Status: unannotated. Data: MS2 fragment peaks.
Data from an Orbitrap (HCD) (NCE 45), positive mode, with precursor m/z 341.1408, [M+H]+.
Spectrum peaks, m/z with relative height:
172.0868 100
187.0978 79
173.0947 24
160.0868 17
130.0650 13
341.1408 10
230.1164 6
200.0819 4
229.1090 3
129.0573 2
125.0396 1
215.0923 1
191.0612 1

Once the [M+H]+ adduct is accounted for, M = 341.1408 - 1.0073 = 340.1335 Da.
Mass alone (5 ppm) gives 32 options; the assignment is C18H17FN4O2, error -0.1 ppm, RDBE 12.
My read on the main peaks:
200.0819 C11H10N3O+, loss of C7H8FNO
187.0978 C10H11N4+, loss of C8H7FO2
173.0947 C10H11N3+, loss of C8H7FNO2
172.0868 C10H10N3+, loss of C8H8FNO2
160.0868 C9H10N3+, loss of C9H8FNO2
Pretty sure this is Cn1nc(-c2ccccn2)cc1CNC(=O)COc1ccccc1F - formula checks out as C18H17FN4O2.
